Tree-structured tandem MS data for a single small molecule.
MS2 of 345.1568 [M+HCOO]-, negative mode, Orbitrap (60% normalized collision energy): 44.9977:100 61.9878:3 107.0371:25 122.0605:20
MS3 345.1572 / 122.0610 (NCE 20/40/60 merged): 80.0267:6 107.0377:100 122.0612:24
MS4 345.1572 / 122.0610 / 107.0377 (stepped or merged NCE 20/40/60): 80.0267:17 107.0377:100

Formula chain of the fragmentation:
C17H21N4O4-, minus C10H13N3O3 gives C7H8NO-, minus CH3 gives C6H5NO-
Q: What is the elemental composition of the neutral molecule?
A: C16H20N4O2
Q: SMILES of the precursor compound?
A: COc1cccc(NC(=O)NC2CCCc3nn(C)cc32)c1
